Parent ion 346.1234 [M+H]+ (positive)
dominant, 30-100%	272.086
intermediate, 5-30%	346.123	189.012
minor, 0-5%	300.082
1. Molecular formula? C17H19N3O3S
2. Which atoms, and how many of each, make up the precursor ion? C17H20N3O3S+
3. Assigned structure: CCOC(=O)C1(C)CCCN1C(=O)c1csc(-c2ccccn2)n1
4. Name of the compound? ethyl 2-methyl-1-[2-(pyridin-2-yl)-1,3-thiazole-4-carbonyl]pyrrolidine-2-carboxylate
5. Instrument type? Bruker timsTOF Pro 2
6. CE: 20 eV
7. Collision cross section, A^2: 174.9
